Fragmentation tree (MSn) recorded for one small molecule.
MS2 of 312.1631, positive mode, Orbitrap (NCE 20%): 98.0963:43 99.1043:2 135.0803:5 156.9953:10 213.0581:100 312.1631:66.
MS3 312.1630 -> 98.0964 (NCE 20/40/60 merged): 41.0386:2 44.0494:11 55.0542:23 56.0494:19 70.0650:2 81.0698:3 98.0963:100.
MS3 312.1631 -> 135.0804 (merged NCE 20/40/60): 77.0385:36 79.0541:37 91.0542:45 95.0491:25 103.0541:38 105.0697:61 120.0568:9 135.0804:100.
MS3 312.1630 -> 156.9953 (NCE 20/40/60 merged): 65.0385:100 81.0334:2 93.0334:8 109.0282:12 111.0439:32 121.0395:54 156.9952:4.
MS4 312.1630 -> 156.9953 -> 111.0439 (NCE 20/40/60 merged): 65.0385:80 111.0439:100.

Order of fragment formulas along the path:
C16H26NO3S+ -(C10H14O3S)-> C6H12N+
C16H26NO3S+ -(C7H15NO2S)-> C9H11O+
C16H26NO3S+ -(C10H21N)-> C6H5O3S+
Adduct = [M+H]+
Formula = C16H25NO3S
Smiles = CCCCOc1ccc(S(=O)(=O)N2CCCCCC2)cc1
